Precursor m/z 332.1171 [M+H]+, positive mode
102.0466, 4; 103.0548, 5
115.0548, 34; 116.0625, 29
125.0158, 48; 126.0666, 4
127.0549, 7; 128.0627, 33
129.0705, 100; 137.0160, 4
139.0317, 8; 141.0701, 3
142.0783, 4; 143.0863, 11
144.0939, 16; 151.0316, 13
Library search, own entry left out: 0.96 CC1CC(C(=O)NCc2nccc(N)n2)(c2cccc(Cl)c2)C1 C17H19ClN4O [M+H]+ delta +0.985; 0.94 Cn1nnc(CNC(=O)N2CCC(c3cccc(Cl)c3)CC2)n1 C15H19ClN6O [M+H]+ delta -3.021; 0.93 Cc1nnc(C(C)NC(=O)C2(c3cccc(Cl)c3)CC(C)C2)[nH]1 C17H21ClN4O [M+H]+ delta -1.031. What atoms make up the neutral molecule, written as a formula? C17H18ClN3O2. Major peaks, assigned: 129.0705 C10H9+; 128.0627 C10H8+; 125.0158 C7H6Cl+; 116.0625 C9H8+; 115.0548 C9H7+. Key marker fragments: 125.0158 = chlorobenzyl. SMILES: CC1CC(C(=O)Nc2nccn(C)c2=O)(c2cccc(Cl)c2)C1. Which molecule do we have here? 1-(3-chlorophenyl)-3-methyl-N-(4-methyl-3-oxo-3,4-dihydropyrazin-2-yl)cyclobutane-1-carboxamide. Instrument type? Bruker timsTOF Pro 2. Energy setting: 60 eV. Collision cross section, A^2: 180.0.
